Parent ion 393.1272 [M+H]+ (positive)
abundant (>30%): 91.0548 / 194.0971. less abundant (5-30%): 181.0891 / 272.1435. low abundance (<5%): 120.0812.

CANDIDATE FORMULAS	C30H16O (-0.5 ppm), C22H20N2O3S (+1.2 ppm), C20H22F2N2S2 (+1.7 ppm); 165 CHNOPSFCl formulas within 10 ppm
FORMULA	C22H20N2O3S
PRECURSOR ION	C22H21N2O3S+
FRAGMENTS	194.0971 C14H12N+, 91.0548 C7H7+
DIAGNOSTIC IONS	91.0548 = benzyl/tropylium
SMILES	O=C(CNS(=O)(=O)Cc1ccccc1)Nc1ccc2c(c1)Cc1ccccc1-2
INSTRUMENT	Bruker timsTOF Pro 2
COLLISION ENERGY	40 eV
CCS	199.0
